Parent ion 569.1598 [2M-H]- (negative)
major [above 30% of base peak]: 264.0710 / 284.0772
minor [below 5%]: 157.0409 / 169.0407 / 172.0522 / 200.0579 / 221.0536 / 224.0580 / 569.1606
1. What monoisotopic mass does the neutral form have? 285.0837
2. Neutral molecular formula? C11H10F3N5O
3. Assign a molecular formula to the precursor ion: C22H19F6N10O2-
4. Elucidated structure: O=C(CC(F)(F)F)Nc1cccc(Cc2nn[nH]n2)c1
5. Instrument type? Bruker timsTOF Pro 2
6. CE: 20/40/60 eV combined
7. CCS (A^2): 208.0
